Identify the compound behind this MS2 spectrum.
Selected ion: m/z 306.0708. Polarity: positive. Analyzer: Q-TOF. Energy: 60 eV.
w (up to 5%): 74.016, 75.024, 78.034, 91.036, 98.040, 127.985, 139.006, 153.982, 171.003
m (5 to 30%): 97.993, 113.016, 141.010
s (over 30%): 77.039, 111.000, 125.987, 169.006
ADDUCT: [M+H]+
NEUTRAL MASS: 305.0630
FRAGMENTS: 169.006 C8H6ClO2+, 125.987 C6H3ClO+, 77.039 C3H6FO+
FORMULA: C13H14ClF2NO3
SMILES: COc1ccc(C(=O)N2CCC(O)(C(F)F)C2)c(Cl)c1
